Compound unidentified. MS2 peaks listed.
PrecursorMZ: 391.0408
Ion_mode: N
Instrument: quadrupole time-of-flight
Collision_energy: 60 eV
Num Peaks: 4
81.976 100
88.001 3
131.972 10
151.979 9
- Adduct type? [M-H]-
- So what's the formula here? C15H15F3N2O3S2
- Which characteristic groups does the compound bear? sulfonamide, benzene ring, thiazole, trifluoromethyl
- Structure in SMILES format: CC1(C)Cc2cccc(S(=O)(=O)NCc3nc(C(F)(F)F)cs3)c2O1
